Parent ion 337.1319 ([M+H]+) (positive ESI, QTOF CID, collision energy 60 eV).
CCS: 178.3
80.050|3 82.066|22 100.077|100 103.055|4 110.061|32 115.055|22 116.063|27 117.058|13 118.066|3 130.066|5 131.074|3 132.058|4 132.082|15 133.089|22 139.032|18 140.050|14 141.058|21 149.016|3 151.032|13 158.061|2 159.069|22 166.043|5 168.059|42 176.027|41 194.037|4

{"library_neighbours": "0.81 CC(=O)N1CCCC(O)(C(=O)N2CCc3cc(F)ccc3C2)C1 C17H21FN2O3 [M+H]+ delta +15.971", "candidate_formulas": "C16H13FN8 (-0.3 ppm), C17H21ClN2O3 (+1.6 ppm), C16H21N2O4P (+2.2 ppm); 66 CHNOPSFCl formulas within 10 ppm", "formula": "C17H21ClN2O3", "groups": "amide, alcohol, benzene ring, piperidine, aryl chloride", "name": "1-[3-(6-chloro-1,2,3,4-tetrahydroisoquinoline-2-carbonyl)-3-hydroxypiperidin-1-yl]ethan-1-one", "smiles": "N1(C(C)=O)CCCC(O)(C(=O)N2CCc3cc(Cl)ccc3C2)C1"}
